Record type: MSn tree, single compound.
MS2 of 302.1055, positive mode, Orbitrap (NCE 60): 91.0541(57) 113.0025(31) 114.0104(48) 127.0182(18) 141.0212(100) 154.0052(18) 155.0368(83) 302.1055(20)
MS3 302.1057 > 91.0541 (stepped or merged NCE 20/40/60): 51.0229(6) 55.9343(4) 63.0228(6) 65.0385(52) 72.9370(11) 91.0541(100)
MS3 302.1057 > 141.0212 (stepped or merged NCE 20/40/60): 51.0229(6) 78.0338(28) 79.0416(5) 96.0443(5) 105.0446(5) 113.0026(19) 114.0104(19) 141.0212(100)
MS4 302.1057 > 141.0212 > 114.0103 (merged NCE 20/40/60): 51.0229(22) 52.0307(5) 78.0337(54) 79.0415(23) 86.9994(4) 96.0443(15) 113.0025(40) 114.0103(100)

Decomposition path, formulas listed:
C16H17ClN3O+ -(C9H10ClN3O)-> C7H7+
C16H17ClN3O+ -(C10H11NO)-> C6H6ClN2+ -(CHN)-> C5H5ClN+
Q: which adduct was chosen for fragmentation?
[M+H]+
State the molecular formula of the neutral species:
C16H16ClN3O
Structure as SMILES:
O=C1CN(c2ccncc2Cl)CCN1Cc1ccccc1
